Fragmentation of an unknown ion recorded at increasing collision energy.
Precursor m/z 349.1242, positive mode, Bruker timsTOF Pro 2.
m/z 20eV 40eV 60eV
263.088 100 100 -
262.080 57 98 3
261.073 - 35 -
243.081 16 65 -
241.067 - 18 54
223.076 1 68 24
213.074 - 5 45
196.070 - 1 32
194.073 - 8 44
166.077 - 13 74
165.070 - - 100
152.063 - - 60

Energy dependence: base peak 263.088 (C15H13F2O2+) at low CE -> 165.070 (C13H9+) at high CE.
1. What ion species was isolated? [M+H]+
2. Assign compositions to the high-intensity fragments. 263.088 C15H13F2O2+, 262.080 C15H12F2O2+, 261.073 C15H11F2O2+, 243.081 C15H12FO2+, 166.077 C13H10+, 165.070 C13H9+
3. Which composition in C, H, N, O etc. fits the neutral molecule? C19H18F2O4
4. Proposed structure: CC(C)(Oc1cc2c(cc1-c1cccc(C(F)F)c1)CCO2)C(=O)O
